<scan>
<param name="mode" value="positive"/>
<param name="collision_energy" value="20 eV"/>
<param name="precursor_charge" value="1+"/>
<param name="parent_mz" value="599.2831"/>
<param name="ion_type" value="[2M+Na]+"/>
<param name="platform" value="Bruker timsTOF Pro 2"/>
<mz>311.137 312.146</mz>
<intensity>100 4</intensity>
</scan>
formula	C16H20N2O3
